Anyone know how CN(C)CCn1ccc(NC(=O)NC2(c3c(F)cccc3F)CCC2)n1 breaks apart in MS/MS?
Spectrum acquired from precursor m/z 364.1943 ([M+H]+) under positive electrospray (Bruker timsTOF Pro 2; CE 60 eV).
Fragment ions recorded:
+++ (30-100%): [127.036 [C7H5F2+]]
++ (5-30%): [72.082 [C4H10N+] 139.036 [C8H5F2+]]
+ (0-5%): [70.066 [C4H8N+] 119.030 [C8H4F+]]
